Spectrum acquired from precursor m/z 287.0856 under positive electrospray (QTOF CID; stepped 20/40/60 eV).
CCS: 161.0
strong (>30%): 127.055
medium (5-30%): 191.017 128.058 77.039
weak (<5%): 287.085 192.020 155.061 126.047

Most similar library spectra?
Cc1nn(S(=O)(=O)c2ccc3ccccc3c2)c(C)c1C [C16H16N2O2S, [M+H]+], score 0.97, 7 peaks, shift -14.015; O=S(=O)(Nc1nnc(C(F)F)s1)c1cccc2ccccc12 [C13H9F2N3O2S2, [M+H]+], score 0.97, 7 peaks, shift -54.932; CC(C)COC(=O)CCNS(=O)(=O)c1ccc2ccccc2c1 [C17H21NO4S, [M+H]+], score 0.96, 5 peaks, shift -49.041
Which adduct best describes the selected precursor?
[M+H]+
Which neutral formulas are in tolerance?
C15H14N2O2S (+2.5 ppm), C13H19O3PS (-3.2 ppm), C11H14N2O7 (-6.2 ppm), C17H15ClO2 (+7.9 ppm); 41 CHNOPSFCl formulas within 10 ppm
Determine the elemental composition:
C15H14N2O2S
Which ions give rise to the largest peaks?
191.017 C10H7O2S+, 127.055 C10H7+, 126.047 C10H6+, 77.039 C6H5+
Structure, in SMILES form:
Cc1cc(C)n(S(=O)(=O)c2ccc3ccccc3c2)n1
Annotated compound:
3,5-dimethyl-1-(naphthalene-2-sulfonyl)-1H-pyrazole
